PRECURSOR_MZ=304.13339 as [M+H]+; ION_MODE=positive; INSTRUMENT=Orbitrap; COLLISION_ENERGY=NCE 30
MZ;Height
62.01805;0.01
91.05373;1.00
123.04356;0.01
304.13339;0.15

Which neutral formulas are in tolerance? C20H17NO2 (+0.6 ppm), C13H17N7S (-1.7 ppm), C10H15F2N7O2 (+1.9 ppm); 19 CHNOPSFCl formulas within 5 ppm
What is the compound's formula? C20H17NO2
Ion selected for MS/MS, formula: C20H18NO2+
Structure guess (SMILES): O=C1CCCc2c1c1ccccc1c(=O)n2Cc1ccccc1
